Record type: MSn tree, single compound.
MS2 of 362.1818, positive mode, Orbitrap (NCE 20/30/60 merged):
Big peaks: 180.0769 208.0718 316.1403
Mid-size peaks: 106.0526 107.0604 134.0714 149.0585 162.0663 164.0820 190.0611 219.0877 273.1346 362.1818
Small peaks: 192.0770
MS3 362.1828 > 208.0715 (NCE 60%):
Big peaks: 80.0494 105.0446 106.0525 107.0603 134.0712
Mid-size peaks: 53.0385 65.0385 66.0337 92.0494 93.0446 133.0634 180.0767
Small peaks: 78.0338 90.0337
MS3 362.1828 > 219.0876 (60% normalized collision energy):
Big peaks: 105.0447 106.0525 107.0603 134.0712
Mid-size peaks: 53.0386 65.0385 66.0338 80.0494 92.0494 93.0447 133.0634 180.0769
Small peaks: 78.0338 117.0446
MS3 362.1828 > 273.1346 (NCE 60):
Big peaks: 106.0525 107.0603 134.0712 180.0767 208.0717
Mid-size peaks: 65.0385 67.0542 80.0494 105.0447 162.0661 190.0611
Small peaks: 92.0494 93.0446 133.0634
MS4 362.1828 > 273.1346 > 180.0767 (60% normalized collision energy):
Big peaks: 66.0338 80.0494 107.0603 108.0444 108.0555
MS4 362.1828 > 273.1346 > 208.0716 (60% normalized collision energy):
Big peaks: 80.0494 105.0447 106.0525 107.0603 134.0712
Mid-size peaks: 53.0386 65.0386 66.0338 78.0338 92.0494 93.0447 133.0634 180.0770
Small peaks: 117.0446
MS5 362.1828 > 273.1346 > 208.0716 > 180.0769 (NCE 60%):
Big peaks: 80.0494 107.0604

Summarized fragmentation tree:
C17H24N5O4+ -(C7H13NO2)-> C10H11N4O2+
C17H24N5O4+ -(C3H7NO2)-> C14H17N4O2+
{"adduct": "[M+H]+", "formula": "C17H23N5O4", "smiles": "CCOC(=O)NC1CCN(C(=O)c2cc(C)nc3c2c(=O)[nH]n3C)CC1"}
